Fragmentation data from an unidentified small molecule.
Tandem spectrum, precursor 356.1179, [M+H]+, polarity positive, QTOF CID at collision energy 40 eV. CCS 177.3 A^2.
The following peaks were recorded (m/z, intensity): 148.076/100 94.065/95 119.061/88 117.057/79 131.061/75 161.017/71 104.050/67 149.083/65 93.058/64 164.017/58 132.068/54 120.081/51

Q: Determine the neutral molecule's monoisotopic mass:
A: 355.1103
Q: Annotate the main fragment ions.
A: 148.076 C9H10NO+; 117.057 C8H7N+; 104.050 C7H6N+; 94.065 C6H8N+; 93.058 C6H7N+
Q: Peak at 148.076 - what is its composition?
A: C9H10NO+
Q: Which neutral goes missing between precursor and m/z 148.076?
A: C8H8N4OS
Q: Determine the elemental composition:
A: C17H17N5O2S
Q: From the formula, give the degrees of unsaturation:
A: 12
Q: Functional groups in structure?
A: amide, benzene ring
Q: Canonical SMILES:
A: CC(C(=O)Nc1ccccc1)S(=O)Cc1nnnn1-c1ccccc1
